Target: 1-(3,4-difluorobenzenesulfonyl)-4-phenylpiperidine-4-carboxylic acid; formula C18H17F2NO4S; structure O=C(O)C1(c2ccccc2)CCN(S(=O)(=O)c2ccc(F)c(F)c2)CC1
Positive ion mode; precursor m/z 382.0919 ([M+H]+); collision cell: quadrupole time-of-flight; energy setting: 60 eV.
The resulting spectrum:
82.0648 9 C5H8N+
91.0541 30 C7H7+
103.0542 10 C8H7+
104.0492 8
113.0198 100 C6H3F2+
115.0546 9 C9H7+
116.0623 4 C9H8+
117.0701 11 C9H9+
128.0620 7 C10H8+
130.0676 5
131.0858 14 C10H11+
132.0796 3 C9H10N+
141.0260 21
158.0968 14 C11H12N+
176.9819 14 C6H3F2O2S+
204.0995 2
